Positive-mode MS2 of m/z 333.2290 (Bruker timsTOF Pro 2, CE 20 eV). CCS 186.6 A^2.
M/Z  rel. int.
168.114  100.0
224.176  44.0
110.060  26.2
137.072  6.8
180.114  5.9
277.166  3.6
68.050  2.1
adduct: [M+H]+
neutral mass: 332.2212
formula: C18H28N4O2
smiles: Cc1noc(C)c1CN(C)C(=O)c1cc(C(C)C)n(C(C)(C)C)n1
